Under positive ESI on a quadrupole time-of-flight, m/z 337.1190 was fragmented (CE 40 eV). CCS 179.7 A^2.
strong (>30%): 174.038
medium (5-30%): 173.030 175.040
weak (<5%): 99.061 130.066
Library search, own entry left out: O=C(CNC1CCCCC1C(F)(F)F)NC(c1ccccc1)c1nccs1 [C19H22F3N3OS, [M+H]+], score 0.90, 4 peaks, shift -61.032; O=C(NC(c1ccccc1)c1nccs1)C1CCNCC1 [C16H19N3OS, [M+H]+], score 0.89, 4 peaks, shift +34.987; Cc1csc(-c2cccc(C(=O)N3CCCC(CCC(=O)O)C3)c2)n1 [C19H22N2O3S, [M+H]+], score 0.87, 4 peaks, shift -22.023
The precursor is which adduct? [M+H]+
Possible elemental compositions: C11H18ClFN6O3 (+1.3 ppm), C17H18F2N2OS (+2.8 ppm), C9H22F2N4O3S2 (+4.7 ppm); 80 CHNOPSFCl formulas within 10 ppm
What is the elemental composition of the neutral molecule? C17H18F2N2OS
For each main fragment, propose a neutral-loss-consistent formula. 174.038 C10H8NS+, 173.030 C10H7NS+, 99.061 C6H8F+
Which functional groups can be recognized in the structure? amide; benzene ring; thiazole
Connectivity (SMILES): O=C(NC(c1ccccc1)c1nccs1)C1CCC(F)(F)CC1
